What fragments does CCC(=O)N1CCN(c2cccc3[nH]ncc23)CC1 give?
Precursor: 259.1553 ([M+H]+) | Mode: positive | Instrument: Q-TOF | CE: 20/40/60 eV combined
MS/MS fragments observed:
{"mz": [118.054, 131.062, 133.075, 158.072, 160.088, 203.130, 216.114, 259.157],
 "height": [0.04, 0.05, 0.09, 0.05, 0.29, 1.00, 0.08, 0.24],
 "label": ["C7H6N2+", "C8H7N2+", "", "C9H8N3+", "C9H10N3+", "C11H15N4+", "C12H14N3O+", "C14H19N4O+"]}
